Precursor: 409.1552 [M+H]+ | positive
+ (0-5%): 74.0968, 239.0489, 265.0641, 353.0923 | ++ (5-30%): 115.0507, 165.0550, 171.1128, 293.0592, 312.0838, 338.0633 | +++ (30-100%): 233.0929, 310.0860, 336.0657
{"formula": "C18H24N4O5S", "neutral_losses": "C4H8 (butene) to 353.0923", "rdbe": "9", "smiles": "COc1cc(OC)cc(-c2nnc(SC(C)C(=O)NC(=O)NC(C)(C)C)o2)c1", "instrument": "Bruker timsTOF Pro 2", "collision_energy": "20 eV", "ccs": "205.7"}
